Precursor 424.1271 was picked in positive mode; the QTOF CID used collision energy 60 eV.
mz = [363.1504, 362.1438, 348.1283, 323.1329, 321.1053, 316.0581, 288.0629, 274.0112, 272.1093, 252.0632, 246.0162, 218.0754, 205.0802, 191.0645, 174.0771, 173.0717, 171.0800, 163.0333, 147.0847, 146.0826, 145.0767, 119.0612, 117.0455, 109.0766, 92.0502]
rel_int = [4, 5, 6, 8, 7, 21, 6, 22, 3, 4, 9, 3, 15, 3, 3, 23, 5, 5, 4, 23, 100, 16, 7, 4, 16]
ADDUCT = [M+H]+
FORMULA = C21H21N5OS2
FRAGMENTS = 246.0162 C11H8N3S2+; 205.0802 C11H13N2S+; 173.0717 C10H9N2O+; 145.0767 C9H9N2+; 119.0612 C7H7N2+
SMILES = Cc1cccc2nc(CSc3nc(N)c4c5c(sc4n3)CC(C)CC5)cc(=O)n12
